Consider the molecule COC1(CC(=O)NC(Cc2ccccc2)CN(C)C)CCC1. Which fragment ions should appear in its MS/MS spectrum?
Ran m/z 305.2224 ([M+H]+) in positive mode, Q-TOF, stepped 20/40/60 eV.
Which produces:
MZ = 85.065, I = 0.52, ion = C5H9O+;
MZ = 91.054, I = 0.53, ion = C7H7+;
MZ = 95.049, I = 0.05, ion = C6H7O+;
MZ = 112.076, I = 0.04, ion = C6H10NO+;
MZ = 115.055, I = 0.12, ion = C9H7+;
MZ = 117.070, I = 0.43, ion = C9H9+;
MZ = 134.097, I = 0.08, ion = C9H12N+;
MZ = 162.128, I = 0.17, ion = C11H16N+;
MZ = 176.108, I = 0.25, ion = C11H14NO+;
MZ = 200.108, I = 0.04, ion = C13H14NO+;
MZ = 205.134, I = 0.06, ion = C12H17N2O+;
MZ = 228.139, I = 0.32, ion = C15H18NO+;
MZ = 260.165, I = 0.84, ion = C16H22NO2+;
MZ = 273.196, I = 0.12, ion = C17H25N2O+;
MZ = 305.223, I = 1.00, ion = C18H29N2O2+
